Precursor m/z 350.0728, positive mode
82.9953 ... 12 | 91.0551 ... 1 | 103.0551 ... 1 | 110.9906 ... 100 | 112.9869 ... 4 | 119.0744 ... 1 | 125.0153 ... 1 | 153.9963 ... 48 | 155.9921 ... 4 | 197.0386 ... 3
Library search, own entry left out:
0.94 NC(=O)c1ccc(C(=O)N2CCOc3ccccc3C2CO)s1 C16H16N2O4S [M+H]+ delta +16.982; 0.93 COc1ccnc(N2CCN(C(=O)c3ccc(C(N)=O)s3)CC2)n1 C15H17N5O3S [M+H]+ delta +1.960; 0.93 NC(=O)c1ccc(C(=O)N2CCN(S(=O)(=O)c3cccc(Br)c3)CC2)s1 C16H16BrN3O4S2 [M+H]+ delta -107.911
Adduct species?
[M+H]+
Formulas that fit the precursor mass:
C11H13F2N5O4S (-0.3 ppm), C16H16ClN3O2S (+1.0 ppm), C14H12FN5O3S (+3.0 ppm), C17H17ClNO3P (+5.9 ppm); 104 CHNOPSFCl formulas within 10 ppm
Composition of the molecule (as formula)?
C16H16ClN3O2S
Any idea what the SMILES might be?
NC(=O)c1ccc(C(=O)N2CCNCC2c2ccccc2Cl)s1
MS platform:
Bruker timsTOF Pro 2
CE:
60 eV
Collision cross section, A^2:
183.6
